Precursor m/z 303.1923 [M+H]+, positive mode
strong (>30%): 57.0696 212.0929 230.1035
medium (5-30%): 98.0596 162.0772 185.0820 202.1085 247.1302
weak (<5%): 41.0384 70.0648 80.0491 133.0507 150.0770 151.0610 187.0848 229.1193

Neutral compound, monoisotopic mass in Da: 302.1855
What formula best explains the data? C15H22N6O
Formula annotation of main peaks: 247.1302 C11H15N6O+; 230.1035 C11H12N5O+; 212.0929 C11H10N5+; 202.1085 C10H12N5+; 185.0820 C10H9N4+; 162.0772 C7H8N5+; 98.0596 C5H8NO+; 57.0696 C4H9+
Proposed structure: Cn1ncc2c(N3CCC(C(=O)NC(C)(C)C)C3)ncnc21
What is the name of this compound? N-tert-butyl-1-{1-methyl-1H-pyrazolo[3,4-d]pyrimidin-4-yl}pyrrolidine-3-carboxamide
Instrument: Orbitrap ID-X
Collision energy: 60% (normalized)
